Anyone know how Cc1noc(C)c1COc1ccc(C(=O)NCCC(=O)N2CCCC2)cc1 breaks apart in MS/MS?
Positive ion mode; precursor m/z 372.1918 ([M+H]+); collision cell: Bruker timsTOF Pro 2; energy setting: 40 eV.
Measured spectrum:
**Strong (> 30 %)** 121.0288
**Medium (5–30 %)** 72.0806 / 110.0604 / 126.0917 / 192.0662
**Weak (≤ 5 %)** 68.0495 / 93.0337 / 143.1181
Collision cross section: 203.4
